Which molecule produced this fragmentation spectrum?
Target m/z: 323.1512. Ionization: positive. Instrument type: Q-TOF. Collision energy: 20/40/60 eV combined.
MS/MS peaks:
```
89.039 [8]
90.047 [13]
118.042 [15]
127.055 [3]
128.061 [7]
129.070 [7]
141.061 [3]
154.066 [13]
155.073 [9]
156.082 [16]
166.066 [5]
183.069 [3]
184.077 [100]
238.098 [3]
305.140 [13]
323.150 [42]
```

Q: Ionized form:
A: [M+H]+
Q: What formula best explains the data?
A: C18H18N4O2
Q: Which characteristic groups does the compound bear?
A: amide; benzene ring; pyrimidine
Q: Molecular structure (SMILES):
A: c1cccn1Cc1ccc(C(=O)NCc2nc(C)cc(=O)[nH]2)cc1
